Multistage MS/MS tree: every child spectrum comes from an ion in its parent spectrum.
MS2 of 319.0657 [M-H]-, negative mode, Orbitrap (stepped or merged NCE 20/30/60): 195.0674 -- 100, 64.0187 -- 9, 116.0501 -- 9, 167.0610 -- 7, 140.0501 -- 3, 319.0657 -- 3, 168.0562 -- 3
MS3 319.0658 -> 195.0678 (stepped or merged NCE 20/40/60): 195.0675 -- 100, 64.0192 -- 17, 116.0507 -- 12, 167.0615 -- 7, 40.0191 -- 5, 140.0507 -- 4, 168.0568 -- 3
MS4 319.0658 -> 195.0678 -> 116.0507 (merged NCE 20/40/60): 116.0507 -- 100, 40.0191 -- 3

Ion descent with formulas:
C17H11N4OS- -(C6H4OS)-> C11H7N4-
Neutral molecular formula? C17H12N4OS. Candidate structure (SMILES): Oc1ccc(Sc2ccc3nnc(-c4ccccc4)n3n2)cc1.
